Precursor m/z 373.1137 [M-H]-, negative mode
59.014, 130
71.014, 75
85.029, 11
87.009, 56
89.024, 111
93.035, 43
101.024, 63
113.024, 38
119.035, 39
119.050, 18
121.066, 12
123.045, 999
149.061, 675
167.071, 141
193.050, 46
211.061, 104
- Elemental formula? C16H22O10
- Unsaturation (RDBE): 6
- Classification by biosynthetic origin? Terpenoids / Monoterpenoids
- Putative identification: Geniposidic acid
- What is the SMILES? O=C(O)C1=COC(OC2OC(CO)C(O)C(O)C2O)C2C(CO)=CCC12
- Taxa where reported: Eucommia ulmoides, Gardenia jasminoides, among others
- Instrument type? Orbitrap ID-X
- Which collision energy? 30% (normalized)
